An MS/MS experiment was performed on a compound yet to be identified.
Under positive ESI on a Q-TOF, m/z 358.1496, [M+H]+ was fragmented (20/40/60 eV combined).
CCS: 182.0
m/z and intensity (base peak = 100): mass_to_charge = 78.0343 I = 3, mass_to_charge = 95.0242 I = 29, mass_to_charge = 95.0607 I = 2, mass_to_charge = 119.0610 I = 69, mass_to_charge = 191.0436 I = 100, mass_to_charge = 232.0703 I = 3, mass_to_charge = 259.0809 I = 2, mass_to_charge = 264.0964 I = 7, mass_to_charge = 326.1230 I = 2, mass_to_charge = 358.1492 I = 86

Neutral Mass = 357.1413
Formula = C15H18F3N5O2
Rdbe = 8
Smiles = COC1CC(c2ncc[nH]2)N(C(=O)c2cnn(CCC(F)(F)F)c2)C1
Name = 4-[(4R)-2-(1H-imidazol-2-yl)-4-methoxypyrrolidine-1-carbonyl]-1-(3,3,3-trifluoropropyl)-1H-pyrazole
